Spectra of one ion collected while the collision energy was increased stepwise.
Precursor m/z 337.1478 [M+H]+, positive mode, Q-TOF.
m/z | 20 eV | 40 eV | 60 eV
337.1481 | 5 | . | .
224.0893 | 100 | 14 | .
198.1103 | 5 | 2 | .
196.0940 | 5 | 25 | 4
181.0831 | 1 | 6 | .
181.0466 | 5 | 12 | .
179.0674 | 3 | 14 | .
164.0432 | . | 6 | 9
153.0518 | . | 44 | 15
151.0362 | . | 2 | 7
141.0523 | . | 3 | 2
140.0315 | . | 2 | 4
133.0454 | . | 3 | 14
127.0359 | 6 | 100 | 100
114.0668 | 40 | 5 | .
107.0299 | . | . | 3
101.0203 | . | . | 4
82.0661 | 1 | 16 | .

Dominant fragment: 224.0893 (C12H12F2NO+) at low energy, 127.0359 (C7H5F2+) at high energy.
What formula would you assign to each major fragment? 224.0893 C12H12F2NO+; 196.0940 C11H12F2N+; 181.0466 C10H7F2O+; 179.0674 C11H9F2+; 153.0518 C9H7F2+; 127.0359 C7H5F2+; 114.0668 C4H8N3O+; 82.0661 C5H8N+. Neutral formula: C16H18F2N4O2. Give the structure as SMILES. Cc1nc(CNC(=O)N2CCCCC2c2ccc(F)cc2F)no1.
